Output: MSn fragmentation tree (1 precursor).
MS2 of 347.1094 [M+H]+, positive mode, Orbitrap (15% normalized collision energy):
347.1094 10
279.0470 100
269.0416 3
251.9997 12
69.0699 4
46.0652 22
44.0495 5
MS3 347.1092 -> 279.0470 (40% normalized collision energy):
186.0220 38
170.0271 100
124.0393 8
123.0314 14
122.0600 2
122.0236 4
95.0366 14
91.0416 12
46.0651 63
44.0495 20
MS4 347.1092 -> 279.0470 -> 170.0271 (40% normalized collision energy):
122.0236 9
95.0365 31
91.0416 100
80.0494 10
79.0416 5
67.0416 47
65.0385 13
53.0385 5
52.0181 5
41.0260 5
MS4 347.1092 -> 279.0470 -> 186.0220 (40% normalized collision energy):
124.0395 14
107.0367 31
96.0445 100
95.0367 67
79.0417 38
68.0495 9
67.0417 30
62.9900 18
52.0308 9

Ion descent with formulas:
C14H23N2O4S2+ -(C5H8)-> C9H15N2O4S2+ -(C2H7NO2S)-> C7H8NO2S+
{"formula": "C14H22N2O4S2", "smiles": "CN(C)S(=O)(=O)c1cc(S(C)(=O)=O)ccc1NCC1CCC1"}
